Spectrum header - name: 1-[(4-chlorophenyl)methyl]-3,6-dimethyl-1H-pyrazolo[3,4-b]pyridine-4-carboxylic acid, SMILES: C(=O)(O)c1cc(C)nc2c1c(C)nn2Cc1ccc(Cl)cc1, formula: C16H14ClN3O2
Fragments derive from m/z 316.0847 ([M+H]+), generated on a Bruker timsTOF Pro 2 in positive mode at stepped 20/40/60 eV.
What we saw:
above 30% of base peak | 125.0162,316.0853
5-30% | 89.0395,99.0004,204.0777,280.1092
Collision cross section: 169.4
